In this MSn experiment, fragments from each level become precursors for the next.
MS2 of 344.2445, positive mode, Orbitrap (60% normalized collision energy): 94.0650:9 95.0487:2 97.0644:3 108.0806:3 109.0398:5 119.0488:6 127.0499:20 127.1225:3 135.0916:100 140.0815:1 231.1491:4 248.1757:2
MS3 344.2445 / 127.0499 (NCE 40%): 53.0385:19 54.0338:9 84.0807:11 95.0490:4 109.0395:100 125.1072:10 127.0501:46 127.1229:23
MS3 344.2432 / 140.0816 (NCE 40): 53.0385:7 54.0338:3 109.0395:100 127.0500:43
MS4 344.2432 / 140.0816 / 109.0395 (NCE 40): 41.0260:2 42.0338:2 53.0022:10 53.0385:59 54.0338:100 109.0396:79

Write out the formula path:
C19H30N5O+, minus C13H20N2 gives C6H10N3O+, minus CH5N gives C5H5N2O+
adduct: [M+H]+
formula: C19H29N5O
smiles: CCC(CC)n1nc(C)cc1C(=O)N(C)C1CCCc2c1cnn2C
